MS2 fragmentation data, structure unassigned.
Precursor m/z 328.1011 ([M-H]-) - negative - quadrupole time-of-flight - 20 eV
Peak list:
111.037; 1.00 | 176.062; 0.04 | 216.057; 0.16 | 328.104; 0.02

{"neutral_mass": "329.1088", "precursor_ion": "C16H12F2N5O-", "fragments": "111.037 C5H4FN2-", "formula": "C16H13F2N5O", "smiles": "O=C(NCc1ccc(-n2ccnc2)c(F)c1)Nc1ccncc1F", "name": "1-{[3-fluoro-4-(1H-imidazol-1-yl)phenyl]methyl}-3-(3-fluoropyridin-4-yl)urea"}
